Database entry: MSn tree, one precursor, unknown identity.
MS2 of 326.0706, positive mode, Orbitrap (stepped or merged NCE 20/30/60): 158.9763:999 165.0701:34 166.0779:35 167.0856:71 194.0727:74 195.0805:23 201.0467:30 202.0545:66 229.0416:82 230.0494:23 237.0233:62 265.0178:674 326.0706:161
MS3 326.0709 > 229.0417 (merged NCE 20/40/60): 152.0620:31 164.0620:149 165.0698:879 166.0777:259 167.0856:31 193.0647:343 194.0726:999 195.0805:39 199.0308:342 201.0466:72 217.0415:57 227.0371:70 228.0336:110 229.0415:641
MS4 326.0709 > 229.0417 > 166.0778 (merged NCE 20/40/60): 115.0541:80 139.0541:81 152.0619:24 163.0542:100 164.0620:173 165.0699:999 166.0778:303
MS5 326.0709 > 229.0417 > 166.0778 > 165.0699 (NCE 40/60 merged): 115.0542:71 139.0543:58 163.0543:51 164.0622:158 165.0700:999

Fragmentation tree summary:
C16H18Cl2NO2+ -(C2H8ClNO)-> C14H10ClO+
{"adduct": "[M+H]+", "formula": "C16H17Cl2NO2", "smiles": "N(CCO)Cc1cccc(OCc2ccc(Cl)cc2Cl)c1", "name": "2-({3-[(2,4-dichlorobenzyl)oxy]benzyl}amino)ethanol"}
